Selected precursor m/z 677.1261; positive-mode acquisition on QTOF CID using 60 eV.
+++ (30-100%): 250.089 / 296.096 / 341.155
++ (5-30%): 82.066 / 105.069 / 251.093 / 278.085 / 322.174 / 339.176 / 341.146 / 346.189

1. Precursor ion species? [2M+Na]+
2. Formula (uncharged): C13H14FN3O4S
3. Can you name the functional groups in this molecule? alcohol; sulfonamide; benzene ring; pyrrolidine; pyrazole; aryl fluoride
4. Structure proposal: O=S(=O)(c1cnn(-c2ccccc2F)c1)N1CC(O)C(O)C1
